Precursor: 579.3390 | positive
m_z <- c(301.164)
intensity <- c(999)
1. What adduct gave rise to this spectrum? [2M+Na]+
2. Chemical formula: C14H22N4O2
3. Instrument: Bruker timsTOF Pro 2
4. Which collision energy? 20 eV
5. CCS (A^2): 262.0
